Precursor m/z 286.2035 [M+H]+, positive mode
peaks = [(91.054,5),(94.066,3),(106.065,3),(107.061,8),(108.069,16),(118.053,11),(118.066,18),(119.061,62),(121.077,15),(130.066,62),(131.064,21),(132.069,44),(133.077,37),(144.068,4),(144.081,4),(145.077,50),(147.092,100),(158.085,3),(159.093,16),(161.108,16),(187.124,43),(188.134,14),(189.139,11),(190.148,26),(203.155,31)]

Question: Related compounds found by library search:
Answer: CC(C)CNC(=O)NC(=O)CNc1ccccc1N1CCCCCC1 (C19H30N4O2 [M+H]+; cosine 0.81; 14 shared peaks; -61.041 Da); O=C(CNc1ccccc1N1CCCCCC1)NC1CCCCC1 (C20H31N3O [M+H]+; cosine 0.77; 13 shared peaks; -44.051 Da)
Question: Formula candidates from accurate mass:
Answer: C16H23N5 (+3.1 ppm), C10H25F2N5O2 (-4.9 ppm), C15H27NO4 (+7.8 ppm); 6 CHNOPSFCl formulas within 10 ppm
Question: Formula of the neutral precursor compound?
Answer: C16H23N5
Question: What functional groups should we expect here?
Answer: aniline nitrogen, benzene ring
Question: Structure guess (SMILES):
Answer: C1CCCN(c2ccccc2NCc2cnnn2C)CC1
Question: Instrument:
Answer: Bruker timsTOF Pro 2
Question: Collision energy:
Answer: 40 eV
Question: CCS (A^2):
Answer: 162.9
